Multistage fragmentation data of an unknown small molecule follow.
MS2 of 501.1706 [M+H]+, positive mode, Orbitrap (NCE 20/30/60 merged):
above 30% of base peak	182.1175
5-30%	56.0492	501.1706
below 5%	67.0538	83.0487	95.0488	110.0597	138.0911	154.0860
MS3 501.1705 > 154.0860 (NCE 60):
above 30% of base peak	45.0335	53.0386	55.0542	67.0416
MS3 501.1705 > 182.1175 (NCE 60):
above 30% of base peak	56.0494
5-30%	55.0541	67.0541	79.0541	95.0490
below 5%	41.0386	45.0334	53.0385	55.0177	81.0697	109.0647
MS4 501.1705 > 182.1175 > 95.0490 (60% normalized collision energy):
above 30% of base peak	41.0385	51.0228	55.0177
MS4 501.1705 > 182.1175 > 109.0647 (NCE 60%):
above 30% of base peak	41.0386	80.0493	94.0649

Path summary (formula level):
C25H27ClFN4O4+ -(C17H15ClFN3O2)-> C8H12NO2+
C25H27ClFN4O4+ -(C15H11ClFN3O2)-> C10H16NO2+ -(C4H9NO)-> C6H7O+
C25H27ClFN4O4+ -(C15H11ClFN3O2)-> C10H16NO2+ -(C3H7NO)-> C7H9O+
FORMULA: C25H26ClFN4O4
CLASS: Benzodiazines
SMILES: COc1cc2ncnc(Nc3ccc(F)c(Cl)c3)c2cc1OCCN1CC2(CC2)C2(C1)OCCO2
NAME: Simotinib
